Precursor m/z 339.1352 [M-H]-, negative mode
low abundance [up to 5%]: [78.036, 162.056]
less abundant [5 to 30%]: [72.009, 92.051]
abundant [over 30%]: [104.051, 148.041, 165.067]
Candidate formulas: C19H20N2O4 (+0.5 ppm), C9H21ClF4N6O (+6.8 ppm), C15H26ClFO5 (-8.2 ppm); 64 CHNOPSFCl formulas within 10 ppm. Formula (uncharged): C19H20N2O4. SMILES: c1cc(CC(NC(=O)Cc2ccc3c(c2)CCCO3)C(=O)O)ccn1. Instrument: Bruker timsTOF Pro 2. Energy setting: 40 eV. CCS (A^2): 179.9.
